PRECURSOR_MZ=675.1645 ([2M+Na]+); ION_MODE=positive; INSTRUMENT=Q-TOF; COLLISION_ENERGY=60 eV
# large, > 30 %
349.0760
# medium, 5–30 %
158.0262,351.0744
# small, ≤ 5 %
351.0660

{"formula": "C13H18N4O2S2", "precursor_ion": "C26H36N8NaO4S4+", "smiles": "CCS(=O)(=O)NCCSc1nnc(-c2ccccc2)n1C"}
